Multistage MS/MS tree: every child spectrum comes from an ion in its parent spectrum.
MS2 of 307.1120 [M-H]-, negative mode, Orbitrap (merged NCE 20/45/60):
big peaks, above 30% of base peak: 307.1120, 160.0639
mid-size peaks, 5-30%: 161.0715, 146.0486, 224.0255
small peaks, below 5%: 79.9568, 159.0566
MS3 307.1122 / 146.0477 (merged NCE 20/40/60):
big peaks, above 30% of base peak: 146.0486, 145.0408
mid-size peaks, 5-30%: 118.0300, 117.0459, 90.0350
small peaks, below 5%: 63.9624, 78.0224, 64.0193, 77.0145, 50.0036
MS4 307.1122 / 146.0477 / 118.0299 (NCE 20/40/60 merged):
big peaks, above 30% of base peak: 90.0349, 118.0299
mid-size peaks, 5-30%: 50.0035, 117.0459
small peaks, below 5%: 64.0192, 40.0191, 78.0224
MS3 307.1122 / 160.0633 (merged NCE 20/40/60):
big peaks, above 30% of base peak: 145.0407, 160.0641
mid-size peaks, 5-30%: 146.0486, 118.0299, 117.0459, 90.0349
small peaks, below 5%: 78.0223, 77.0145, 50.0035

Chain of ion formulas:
C15H19N2O3S-, minus C7H13O2S gives C8H6N2O-, minus CH2N gives C7H4NO-
C15H19N2O3S-, minus C6H11O2S gives C9H8N2O-
What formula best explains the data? C15H20N2O3S. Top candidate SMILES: CN1C(=O)Cc2cc(NS(=O)(=O)C3CCCCC3)ccc21.
